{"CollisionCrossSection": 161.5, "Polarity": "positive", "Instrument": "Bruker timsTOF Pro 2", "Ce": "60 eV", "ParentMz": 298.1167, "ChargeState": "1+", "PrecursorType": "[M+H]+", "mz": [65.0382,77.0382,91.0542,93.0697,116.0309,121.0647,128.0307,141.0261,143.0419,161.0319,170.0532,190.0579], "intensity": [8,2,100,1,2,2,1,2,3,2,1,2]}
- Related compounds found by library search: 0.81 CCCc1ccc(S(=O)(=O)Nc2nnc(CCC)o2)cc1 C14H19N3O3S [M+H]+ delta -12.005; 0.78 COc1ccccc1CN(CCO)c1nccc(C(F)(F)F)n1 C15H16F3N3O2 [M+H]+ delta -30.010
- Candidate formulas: C14H14F3N3O (+1.8 ppm), C7H11F4N9 (+7.0 ppm), C10H21Cl2N5O (-9.7 ppm); 33 CHNOPSFCl formulas within 10 ppm
- Candidate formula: C14H14F3N3O
- Major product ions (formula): 91.0542 C7H7+; 65.0382 C5H5+
- Any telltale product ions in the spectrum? 91.0542 = benzyl/tropylium, 77.0382 = phenyl
- Compound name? N-[(2-methoxyphenyl)methyl]-4-methyl-6-(trifluoromethyl)pyrimidin-2-amine
- Any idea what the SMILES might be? C(F)(F)(F)c1cc(C)nc(NCc2ccccc2OC)n1
